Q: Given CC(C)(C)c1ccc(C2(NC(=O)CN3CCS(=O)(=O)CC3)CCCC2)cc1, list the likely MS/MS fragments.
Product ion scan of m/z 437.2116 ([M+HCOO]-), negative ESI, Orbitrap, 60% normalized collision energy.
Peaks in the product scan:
idx & mz & rel_int & Annotation \\
1 & 44.998 & 100 &  \\
2 & 78.985 & 5 & CH3O2S- \\
3 & 273.197 & 12 & C17H25N2O- \\
4 & 299.213 & 2 & C19H27N2O- \\
